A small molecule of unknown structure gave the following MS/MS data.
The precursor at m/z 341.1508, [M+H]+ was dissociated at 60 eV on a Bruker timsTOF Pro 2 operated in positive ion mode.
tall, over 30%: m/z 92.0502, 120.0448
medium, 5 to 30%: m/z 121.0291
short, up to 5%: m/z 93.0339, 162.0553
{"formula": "C19H20N2O4", "smiles": "COC(=O)C(Cc1ccccc1)NC(=O)c1ccc(NC(C)=O)cc1"}
